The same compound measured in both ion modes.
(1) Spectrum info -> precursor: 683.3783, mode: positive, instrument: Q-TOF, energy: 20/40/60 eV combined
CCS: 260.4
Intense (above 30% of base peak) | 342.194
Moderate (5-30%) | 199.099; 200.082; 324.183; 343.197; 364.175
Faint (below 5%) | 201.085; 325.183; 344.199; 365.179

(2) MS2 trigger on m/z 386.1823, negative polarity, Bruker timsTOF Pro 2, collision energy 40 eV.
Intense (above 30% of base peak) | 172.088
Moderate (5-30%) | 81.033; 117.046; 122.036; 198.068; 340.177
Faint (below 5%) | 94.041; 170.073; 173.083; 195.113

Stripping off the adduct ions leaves 341.1855 from 683.3783 as [2M+H]+, 341.1841 from 386.1823 as [M+HCOO]-.
Q: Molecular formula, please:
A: C18H23N5O2
Q: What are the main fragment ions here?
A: from the [2M+H]+ precursor, 342.194 C18H24N5O2+; 324.183 C18H22N5O+; 200.082 C11H10N3O+; 199.099 C11H11N4+
Q: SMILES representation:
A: CC1(C)NC(=O)CCC1NC(=O)CCc1nncn1-c1ccccc1
